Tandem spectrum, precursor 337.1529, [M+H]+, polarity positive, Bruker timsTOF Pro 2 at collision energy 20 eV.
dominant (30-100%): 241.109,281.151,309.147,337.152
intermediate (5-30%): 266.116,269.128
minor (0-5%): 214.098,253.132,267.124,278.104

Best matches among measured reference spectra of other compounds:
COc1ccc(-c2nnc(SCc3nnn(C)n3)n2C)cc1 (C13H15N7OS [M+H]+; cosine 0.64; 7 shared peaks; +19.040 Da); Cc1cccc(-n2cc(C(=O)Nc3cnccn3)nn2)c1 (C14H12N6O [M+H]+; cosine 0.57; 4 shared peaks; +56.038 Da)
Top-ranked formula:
C16H16N8O
Q: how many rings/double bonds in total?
13
Which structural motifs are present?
benzene ring, pyrazole, pyrimidine
Can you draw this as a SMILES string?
Cc1cc(C)cc(-n2ncc3c(=O)n(Cc4nnn(C)n4)cnc32)c1
